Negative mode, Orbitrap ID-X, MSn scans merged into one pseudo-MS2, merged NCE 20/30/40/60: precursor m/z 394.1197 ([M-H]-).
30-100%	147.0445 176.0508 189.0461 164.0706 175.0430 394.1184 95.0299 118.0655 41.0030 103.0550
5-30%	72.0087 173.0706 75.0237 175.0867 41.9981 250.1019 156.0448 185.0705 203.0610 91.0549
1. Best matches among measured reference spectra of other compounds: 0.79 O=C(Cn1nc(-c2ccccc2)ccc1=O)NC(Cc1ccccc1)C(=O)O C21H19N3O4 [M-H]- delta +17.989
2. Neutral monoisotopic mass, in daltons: 395.1281
3. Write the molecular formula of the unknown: C21H18FN3O4
4. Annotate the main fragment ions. 173.0706 C10H9N2O-, 164.0706 C9H10NO2-, 147.0445 C9H7O2-, 118.0655 C8H8N-, 103.0550 C8H7-, 95.0299 C6H4F-, 72.0087 C2H2NO2-, 41.0030 C2HO-
5. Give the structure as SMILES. O=C(Cn1nc(-c2ccccc2F)ccc1=O)NC(Cc1ccccc1)C(=O)O
